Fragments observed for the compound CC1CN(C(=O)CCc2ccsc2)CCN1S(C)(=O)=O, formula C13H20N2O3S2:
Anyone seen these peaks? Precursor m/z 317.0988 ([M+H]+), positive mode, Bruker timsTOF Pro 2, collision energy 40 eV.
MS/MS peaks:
productMz = { 179.085,139.022,122.028,111.027,101.108,100.100,99.092,99.007,97.011,85.077,77.039 };
ab = { 44,11,6,62,23,8,3,2,100,48,3 };
assignment = ["C6H15N2O2S+","C7H7OS+","C3H8NO2S+","C6H7S+","C5H13N2+","C5H12N2+","C5H11N2+","","C5H5S+","",""]
